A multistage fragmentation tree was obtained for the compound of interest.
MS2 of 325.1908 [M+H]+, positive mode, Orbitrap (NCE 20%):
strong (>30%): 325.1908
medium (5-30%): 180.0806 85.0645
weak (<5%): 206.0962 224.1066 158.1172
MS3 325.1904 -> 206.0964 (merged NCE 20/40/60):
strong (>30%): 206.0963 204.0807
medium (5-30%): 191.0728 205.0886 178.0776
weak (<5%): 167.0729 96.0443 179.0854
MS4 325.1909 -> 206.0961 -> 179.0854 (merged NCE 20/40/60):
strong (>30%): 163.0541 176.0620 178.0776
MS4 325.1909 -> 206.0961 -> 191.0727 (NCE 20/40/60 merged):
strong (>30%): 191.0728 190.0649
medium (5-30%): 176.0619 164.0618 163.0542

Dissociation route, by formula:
C20H25N2O2+ -(C5H13NO2)-> C15H12N+ -(CHN)-> C14H11+
C20H25N2O2+ -(C5H13NO2)-> C15H12N+ -(CH3)-> C14H9N+
- Candidate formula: C20H24N2O2
- Putative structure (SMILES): OC(CNCC1CCCO1)Cn1c2ccccc2c2ccccc21
